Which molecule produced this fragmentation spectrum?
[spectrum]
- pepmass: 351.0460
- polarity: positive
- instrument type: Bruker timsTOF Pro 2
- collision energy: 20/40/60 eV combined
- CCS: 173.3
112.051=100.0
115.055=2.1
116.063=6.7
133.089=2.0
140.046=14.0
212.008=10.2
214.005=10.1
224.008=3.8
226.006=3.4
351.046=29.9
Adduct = [M+H]+
Precursor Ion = C14H16BrN4O2+
Formula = C14H15BrN4O2
Groups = amide, benzene ring, aryl bromide
Smiles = Cn1cnn(CC(=O)N2CCc3cc(Br)ccc3C2)c1=O
